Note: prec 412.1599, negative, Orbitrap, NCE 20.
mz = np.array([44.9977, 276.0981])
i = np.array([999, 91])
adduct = [M+HCOO]-
neutral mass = 367.1620
formula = C17H20F3N5O
smiles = O=C(c1cnn2c1CCCC2)N1CCC(n2ccc(C(F)(F)F)n2)CC1
